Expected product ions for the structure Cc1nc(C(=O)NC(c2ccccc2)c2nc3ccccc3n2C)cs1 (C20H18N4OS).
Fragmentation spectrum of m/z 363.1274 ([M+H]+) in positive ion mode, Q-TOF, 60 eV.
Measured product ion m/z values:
strong (>30%): 126.0019 [C5H4NOS+] 180.0815 205.0767 [C14H9N2+] 206.0845 [C14H10N2+] 220.1002 [C15H12N2+] 221.1078 [C15H13N2+]
medium (5-30%): 133.0767 [C8H9N2+] 179.0735 219.0925 [C15H11N2+]
weak (<5%): 98.0067 [C4H4NS+] 152.0618 178.0657
